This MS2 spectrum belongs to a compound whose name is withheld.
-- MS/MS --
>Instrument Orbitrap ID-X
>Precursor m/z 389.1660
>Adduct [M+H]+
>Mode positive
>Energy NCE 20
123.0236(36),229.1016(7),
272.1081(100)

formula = C24H21FN2O2
smiles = c1(OC)ccc(C(CNC(=O)c2ccccc2F)c2c[nH]c3ccccc23)cc1
